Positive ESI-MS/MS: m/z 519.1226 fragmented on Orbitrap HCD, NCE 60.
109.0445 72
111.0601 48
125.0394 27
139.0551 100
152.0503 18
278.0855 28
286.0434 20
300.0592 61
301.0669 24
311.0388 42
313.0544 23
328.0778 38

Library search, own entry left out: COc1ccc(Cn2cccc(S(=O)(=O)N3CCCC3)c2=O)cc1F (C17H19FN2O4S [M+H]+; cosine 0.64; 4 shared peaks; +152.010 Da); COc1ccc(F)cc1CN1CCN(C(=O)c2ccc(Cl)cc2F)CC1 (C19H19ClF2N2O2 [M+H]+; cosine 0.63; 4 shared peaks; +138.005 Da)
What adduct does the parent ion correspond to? [M+H]+
Molecular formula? C27H20ClFN4O4
Fragment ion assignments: 152.0503 C8H7FNO+; 125.0394 C7H6FO+; 109.0445 C7H6F+
Determine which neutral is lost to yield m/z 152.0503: C19H14ClN3O3
Diagnostic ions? 109.0445 = fluorobenzyl
How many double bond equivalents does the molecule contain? 19
Chemical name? Alisertib
Output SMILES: COc1cc(Nc2ncc3c(n2)-c2ccc(Cl)cc2C(c2c(F)cccc2OC)=NC3)ccc1C(=O)O
